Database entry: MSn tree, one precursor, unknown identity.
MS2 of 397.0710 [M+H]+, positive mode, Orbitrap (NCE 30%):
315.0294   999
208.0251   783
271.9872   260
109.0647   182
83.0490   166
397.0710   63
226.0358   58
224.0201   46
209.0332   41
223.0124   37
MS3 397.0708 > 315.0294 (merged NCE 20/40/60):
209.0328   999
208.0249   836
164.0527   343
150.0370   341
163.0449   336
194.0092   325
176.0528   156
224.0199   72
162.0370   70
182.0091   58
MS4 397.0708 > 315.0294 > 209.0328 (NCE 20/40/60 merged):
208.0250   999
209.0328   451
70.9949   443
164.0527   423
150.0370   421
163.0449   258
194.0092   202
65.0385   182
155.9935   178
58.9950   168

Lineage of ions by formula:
C17H21N2O3S3+ -(C5H6O)-> C12H15N2O2S3+ -(C2H4NO2S)-> C10H11NS2+
Q: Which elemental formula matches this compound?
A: C17H20N2O3S3
Q: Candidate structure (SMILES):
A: Cc1nc(-c2cc(S(=O)(=O)NC(C)Cc3ccco3)c(C)s2)sc1C
